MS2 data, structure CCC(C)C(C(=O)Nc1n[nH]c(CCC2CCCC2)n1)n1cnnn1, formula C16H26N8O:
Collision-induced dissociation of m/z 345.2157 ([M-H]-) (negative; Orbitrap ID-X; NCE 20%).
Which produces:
345.2147:100[C16H25N8O-] 317.2087:31 290.1976:3 275.1865:3[C15H23N4O-] 260.1384:2 179.1295:10[C9H15N4-]
